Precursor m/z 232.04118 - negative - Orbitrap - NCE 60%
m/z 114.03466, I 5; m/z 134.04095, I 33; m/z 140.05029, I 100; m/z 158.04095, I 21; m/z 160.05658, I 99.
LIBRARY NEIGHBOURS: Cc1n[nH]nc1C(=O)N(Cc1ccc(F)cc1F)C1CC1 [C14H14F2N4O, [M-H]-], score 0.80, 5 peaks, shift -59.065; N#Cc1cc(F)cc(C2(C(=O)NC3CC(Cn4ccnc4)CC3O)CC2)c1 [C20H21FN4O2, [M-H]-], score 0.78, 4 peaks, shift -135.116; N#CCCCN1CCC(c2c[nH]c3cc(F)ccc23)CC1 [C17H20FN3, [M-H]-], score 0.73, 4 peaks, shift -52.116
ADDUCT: [M-H]-
FORMULA: C12H8FNO3
FRAGMENTS: 160.05658 C10H7FN-; 158.04095 C10H5FN-; 140.05029 C10H6N-
SMILES: O=C(O)c1ccc(=O)n(-c2cccc(F)c2)c1
